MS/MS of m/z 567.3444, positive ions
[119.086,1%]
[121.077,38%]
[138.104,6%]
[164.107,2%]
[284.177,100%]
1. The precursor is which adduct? [2M+H]+
2. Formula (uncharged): C17H21N3O
3. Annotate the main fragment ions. 284.177 C17H22N3O+, 138.104 C7H12N3+, 121.077 C7H9N2+
4. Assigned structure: CCC(C(=O)NC1CCc2cn[nH]c2C1)c1ccccc1
5. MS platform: Bruker timsTOF Pro 2
6. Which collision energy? stepped 20/40/60 eV
7. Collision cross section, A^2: 229.9
